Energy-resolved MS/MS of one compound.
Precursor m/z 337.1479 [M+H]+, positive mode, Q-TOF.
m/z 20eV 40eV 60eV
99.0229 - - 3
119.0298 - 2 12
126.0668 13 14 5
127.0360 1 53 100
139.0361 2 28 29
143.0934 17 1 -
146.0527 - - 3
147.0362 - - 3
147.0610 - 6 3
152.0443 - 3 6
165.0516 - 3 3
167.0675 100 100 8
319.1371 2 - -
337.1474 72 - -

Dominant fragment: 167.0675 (C10H9F2+) at low energy, 127.0360 (C7H5F2+) at high energy.
Question: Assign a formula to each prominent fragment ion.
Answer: 167.0675 C10H9F2+, 143.0934 C5H11N4O+, 139.0361 C8H5F2+, 127.0360 C7H5F2+
Question: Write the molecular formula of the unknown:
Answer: C16H18F2N4O2
Question: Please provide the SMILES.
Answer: O=c1nc(CCCNC(=O)C2(c3ccc(F)cc3F)CCC2)[nH][nH]1
Question: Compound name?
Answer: 1-(2,4-difluorophenyl)-N-[3-(5-oxo-2,5-dihydro-1H-1,2,4-triazol-3-yl)propyl]cyclobutane-1-carboxamide
